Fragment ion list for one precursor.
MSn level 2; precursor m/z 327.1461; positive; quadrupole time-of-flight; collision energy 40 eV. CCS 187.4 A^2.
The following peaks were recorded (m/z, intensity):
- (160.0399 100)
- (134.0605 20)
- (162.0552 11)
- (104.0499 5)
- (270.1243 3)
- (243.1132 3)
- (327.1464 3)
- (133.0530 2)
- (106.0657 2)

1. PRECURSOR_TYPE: [M+H]+
2. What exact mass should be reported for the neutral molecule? 326.1379
3. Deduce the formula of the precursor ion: C17H19N4O3+
4. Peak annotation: 162.0552 C9H8NO2+; 160.0399 C9H6NO2+; 134.0605 C8H8NO+; 104.0499 C7H6N+
5. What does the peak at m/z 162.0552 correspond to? C9H8NO2+
6. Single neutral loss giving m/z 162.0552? C8H11N3O
7. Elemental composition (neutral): C17H18N4O3
8. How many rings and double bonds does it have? 11
9. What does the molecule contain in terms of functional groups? amide, pyridine, piperidine, furan
10. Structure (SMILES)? Cc1ccc2oc(C(=O)N3CCC(c4nc(C)no4)CC3)cc2n1
